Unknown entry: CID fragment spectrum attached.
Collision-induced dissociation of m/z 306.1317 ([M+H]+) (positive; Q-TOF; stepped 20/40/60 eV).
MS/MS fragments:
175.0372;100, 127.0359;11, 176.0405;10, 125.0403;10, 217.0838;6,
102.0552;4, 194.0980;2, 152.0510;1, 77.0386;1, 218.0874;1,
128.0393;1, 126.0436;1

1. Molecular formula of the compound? C14H18F3NO3
2. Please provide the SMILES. COCC(=O)NCc1ccc(OC(C)C)cc1C(F)(F)F
